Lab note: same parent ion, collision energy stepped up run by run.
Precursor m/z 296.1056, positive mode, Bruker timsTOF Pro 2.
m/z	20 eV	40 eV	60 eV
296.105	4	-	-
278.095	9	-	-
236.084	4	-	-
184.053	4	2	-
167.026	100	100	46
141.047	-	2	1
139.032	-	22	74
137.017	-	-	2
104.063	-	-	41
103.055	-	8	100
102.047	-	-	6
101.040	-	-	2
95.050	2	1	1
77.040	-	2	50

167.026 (C9H8ClO+) dominates at low energy and 103.055 (C8H7+) at high energy.
1. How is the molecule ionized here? [M+H]+
2. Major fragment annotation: 167.026 C9H8ClO+, 139.032 C8H8Cl+, 104.063 C8H8+, 103.055 C8H7+, 77.040 C6H5+
3. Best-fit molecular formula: C15H18ClNO3
4. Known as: 2-[1-(2-chloro-3,4-dimethylbenzamido)cyclobutyl]acetic acid
5. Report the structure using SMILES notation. Cc1ccc(C(=O)NC2(CC(=O)O)CCC2)c(Cl)c1C
